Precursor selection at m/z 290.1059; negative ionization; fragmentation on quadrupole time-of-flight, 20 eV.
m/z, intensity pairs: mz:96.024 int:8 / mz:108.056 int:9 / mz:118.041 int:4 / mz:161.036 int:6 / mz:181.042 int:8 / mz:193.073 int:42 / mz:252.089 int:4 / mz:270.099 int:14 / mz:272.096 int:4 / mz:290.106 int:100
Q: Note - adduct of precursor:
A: [M-H]-
Q: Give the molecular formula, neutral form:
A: C13H14FN5O2
Q: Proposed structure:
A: O=C(NCC1CCC(c2ncn[nH]2)O1)c1ccncc1F
